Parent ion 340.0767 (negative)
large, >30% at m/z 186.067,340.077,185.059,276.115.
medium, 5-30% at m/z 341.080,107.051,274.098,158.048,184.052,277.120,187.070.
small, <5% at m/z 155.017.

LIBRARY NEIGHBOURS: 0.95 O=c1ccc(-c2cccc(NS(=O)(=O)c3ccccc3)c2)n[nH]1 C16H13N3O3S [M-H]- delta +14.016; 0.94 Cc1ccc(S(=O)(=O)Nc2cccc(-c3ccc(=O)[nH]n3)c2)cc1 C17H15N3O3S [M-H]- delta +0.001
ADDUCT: [M-H]-
FORMULA: C17H15N3O3S
FRAGMENTS: 186.067 C10H8N3O-; 184.052 C10H6N3O-; 155.017 C7H7O2S-
SMILES: Cc1cccc(S(=O)(=O)Nc2cccc(-c3ccc(=O)[nH]n3)c2)c1
INSTRUMENT: Bruker timsTOF Pro 2
COLLISION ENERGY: 40 eV
CCS: 181.3
